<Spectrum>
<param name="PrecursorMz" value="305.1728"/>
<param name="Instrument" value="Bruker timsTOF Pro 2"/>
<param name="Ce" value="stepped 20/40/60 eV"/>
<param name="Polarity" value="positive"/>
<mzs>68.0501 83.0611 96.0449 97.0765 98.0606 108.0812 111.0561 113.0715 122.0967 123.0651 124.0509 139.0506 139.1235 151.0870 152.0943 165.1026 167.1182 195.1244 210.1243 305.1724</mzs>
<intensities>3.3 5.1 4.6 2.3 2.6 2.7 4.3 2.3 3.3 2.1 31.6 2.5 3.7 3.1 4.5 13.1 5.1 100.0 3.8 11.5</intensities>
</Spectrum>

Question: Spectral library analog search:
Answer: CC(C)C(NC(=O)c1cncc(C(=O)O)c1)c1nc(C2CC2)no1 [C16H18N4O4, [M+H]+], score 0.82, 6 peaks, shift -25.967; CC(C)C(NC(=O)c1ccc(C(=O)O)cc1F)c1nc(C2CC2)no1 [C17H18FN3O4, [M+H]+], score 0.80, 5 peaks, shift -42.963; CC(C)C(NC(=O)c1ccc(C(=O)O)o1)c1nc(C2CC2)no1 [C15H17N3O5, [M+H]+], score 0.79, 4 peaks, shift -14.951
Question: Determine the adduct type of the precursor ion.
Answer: [M+H]+
Question: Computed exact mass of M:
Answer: 304.1648
Question: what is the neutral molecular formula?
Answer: C14H20N6O2
Question: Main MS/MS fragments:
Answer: 195.1244 C9H15N4O+, 165.1026 C9H13N2O+, 124.0509 C5H6N3O+
Question: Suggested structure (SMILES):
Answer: c1(C)c(C(=O)NC(c2nc(C3CC3)no2)C(C)C)nnn1C
